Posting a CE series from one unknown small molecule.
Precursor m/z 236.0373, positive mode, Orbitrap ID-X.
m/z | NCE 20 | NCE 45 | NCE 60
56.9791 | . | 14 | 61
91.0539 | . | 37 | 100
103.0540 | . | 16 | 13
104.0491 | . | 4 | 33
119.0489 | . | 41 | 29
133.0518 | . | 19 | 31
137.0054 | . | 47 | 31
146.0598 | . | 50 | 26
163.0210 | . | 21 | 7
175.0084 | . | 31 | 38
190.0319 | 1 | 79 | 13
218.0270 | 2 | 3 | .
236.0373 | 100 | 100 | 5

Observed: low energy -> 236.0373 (C11H10NO3S+) base peak; high energy -> 91.0539 (C7H7+) base peak.
1. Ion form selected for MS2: [M+H]+
2. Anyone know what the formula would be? C11H9NO3S
3. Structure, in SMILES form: c1ccc(-c2nc(C(=O)O)cs2)c(OC)c1
